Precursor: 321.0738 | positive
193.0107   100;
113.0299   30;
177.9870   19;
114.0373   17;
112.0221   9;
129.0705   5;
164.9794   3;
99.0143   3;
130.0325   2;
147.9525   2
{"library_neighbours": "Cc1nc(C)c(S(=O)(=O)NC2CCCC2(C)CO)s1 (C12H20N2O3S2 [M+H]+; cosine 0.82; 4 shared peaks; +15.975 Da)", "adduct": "[M+H]+", "formula": "C15H16N2O2S2", "rdbe": "9", "groups": "sulfonamide, benzene ring, pyrrolidine, thiazole", "smiles": "s1c(S(=O)(=O)N2C3CCC2c2ccccc23)cnc1CC", "instrument": "Bruker timsTOF Pro 2", "collision_energy": "40 eV", "ccs": "168.1"}
